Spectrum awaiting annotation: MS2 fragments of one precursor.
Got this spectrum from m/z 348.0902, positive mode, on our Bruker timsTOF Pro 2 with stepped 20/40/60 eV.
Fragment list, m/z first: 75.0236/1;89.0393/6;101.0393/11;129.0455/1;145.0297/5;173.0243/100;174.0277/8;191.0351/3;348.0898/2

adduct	[M+H]+
formula	C17H17NO5S
smiles	O=C(c1cc2ccccc2oc1=O)N(C1CC1)C1CCS(=O)(=O)C1
name	N-cyclopropyl-N-(1,1-dioxo-1lambda6-thiolan-3-yl)-2-oxo-2H-chromene-3-carboxamide
